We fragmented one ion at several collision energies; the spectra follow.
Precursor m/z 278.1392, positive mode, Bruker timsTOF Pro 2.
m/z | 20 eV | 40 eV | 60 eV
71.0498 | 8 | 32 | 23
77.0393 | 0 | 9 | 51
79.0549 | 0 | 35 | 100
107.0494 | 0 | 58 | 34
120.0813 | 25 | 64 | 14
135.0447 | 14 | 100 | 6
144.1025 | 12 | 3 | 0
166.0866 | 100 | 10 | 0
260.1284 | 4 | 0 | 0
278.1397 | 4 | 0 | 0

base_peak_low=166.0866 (C9H12NO2+); base_peak_high=79.0549 (C6H7+)
What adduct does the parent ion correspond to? [M+H]+
Proposed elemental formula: C15H19NO4
Structural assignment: CN(C(=O)CC1CCCO1)C(C(=O)O)c1ccccc1
Structure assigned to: 2-[N-methyl-2-(oxolan-2-yl)acetamido]-2-phenylacetic acid
